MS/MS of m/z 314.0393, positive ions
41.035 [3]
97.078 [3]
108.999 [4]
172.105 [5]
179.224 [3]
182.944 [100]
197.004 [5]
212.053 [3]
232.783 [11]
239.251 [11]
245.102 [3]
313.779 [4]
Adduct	[M+H]+
Neutral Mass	313.0314
Formula	C13H16BrNO3
Fragments	182.944 C7H4BrO+
Smiles	c1c(Br)cccc1C(=O)N1CC(OC)CC1CO
Instrument	Bruker timsTOF Pro 2
Collision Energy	20/40/60 eV combined
Ccs	229.7
